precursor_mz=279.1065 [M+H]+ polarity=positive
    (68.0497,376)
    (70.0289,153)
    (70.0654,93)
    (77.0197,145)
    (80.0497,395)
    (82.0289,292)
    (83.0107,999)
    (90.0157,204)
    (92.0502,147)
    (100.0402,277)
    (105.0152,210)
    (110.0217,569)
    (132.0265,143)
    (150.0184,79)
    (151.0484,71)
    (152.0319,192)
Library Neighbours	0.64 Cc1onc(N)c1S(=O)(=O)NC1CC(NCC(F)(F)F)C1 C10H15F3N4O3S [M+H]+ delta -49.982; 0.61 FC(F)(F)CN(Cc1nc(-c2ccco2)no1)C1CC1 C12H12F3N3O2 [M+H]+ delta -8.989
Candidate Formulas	C10H13F3N4O2 (+0.6 ppm), C8H18N6OS2 (+3.1 ppm), C7H15ClN8O2 (-5.1 ppm), C12H22O3S2 (-6.5 ppm), C9H19N4O2PS (+9.3 ppm); 26 CHNOPSFCl formulas within 10 ppm
Formula	C10H13F3N4O2
Rdbe	5
Smiles	COC1CCN(C(=O)c2cn(CC(F)(F)F)nn2)C1
Instrument	Bruker timsTOF Pro 2
Collision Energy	60 eV
Ccs	155.3
